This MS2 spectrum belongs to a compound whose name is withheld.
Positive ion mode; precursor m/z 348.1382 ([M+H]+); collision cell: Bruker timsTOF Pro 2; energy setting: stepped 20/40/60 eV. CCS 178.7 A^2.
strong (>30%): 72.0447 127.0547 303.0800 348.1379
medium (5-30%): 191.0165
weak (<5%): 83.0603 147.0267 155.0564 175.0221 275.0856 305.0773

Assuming [M+H]+, subtracting the adduct gives 348.1382 - 1.0073 = 347.1309 Da for the neutral.
Taking C17H21N3O3S from the 72 candidates at 10 ppm (+1.6 ppm error, RDBE 9).
Assign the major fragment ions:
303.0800 C15H15N2O3S+, loss of dimethylamine or ethylamine (C2H7N)
191.0165 C10H7O2S+, loss of C7H15N3O
127.0547 C10H7+, loss of C7H15N3O3S
72.0447 C3H6NO+, loss of C14H16N2O2S
Product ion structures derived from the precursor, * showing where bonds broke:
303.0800 *C(=O)N1CCN(S(=O)(=O)c2ccc3ccccc3c2)CC1
191.0165 *S(=O)(=O)c1ccc2ccccc2c1
127.0547 *c1ccc2ccccc2c1
72.0447 *C(=O)N(C)C
What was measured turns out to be CN(C)C(=O)N1CCN(S(=O)(=O)c2ccc3ccccc3c2)CC1, i.e. C17H21N3O3S.
